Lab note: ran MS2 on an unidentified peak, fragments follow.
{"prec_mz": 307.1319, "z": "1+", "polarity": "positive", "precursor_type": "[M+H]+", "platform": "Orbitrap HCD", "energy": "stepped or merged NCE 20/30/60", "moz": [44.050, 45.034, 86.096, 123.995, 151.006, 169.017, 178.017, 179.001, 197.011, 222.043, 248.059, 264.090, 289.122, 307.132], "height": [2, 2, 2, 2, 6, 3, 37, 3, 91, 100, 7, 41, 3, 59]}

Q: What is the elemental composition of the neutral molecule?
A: C15H19ClN4O
Q: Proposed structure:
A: Clc1ccc2nc(C(=O)N3CCN(CCC)CC3)cn2c1
Q: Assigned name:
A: 1-{6-CHLOROIMIDAZO[1,2-A]PYRIDINE-2-CARBONYL}-4-PROPYLPIPERAZINE
